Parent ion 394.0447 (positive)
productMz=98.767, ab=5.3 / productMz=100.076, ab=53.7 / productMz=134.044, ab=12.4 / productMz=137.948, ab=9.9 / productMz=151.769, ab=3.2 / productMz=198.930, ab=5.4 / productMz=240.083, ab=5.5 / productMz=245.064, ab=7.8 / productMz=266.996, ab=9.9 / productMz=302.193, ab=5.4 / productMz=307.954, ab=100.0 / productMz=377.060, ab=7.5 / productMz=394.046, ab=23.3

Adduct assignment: [M+H]+
Possible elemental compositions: C14H12Cl2F3N5O (+0.8 ppm), C10H10F2N7O6P (-6.1 ppm), C23H5F2N3O2 (+6.2 ppm), C28H8ClN (+7.4 ppm), C14H12ClN7O3S (-9.3 ppm); 203 CHNOPSFCl formulas within 10 ppm
What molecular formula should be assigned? C14H12Cl2F3N5O
Present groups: amide; secondary amine; pyridine; piperazine; pyrazole; trifluoromethyl; aryl chloride
Compound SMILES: O=C(c1cnn(-c2ncc(Cl)cc2Cl)c1C(F)(F)F)N1CCNCC1
Common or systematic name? 1-[1-(3,5-dichloropyridin-2-yl)-5-(trifluoromethyl)-1H-pyrazole-4-carbonyl]piperazine
Which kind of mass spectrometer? Bruker timsTOF Pro 2
Energy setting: 20/40/60 eV combined
CCS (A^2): 210.7
